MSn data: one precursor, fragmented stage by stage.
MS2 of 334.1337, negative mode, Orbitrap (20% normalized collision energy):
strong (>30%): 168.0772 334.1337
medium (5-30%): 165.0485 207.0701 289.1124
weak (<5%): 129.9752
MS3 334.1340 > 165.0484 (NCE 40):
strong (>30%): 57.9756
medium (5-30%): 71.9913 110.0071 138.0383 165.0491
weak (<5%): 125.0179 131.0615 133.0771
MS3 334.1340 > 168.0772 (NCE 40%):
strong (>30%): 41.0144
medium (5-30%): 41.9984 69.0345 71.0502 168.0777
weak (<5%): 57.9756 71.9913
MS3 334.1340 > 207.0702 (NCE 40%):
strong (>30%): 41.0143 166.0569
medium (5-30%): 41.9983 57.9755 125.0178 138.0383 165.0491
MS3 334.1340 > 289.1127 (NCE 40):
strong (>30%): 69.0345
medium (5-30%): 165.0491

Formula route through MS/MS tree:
C15H20N5O2S- -(C6H9NO2)-> C9H11N4S-
C15H20N5O2S- -(CH3NO)-> C14H17N4OS-
Question: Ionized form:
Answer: [M-H]-
Question: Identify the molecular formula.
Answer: C15H21N5O2S
Question: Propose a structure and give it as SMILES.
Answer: C1(c2cn3nc(N4CCC(O)(C(N)=O)CC4)sc3n2)CCCC1
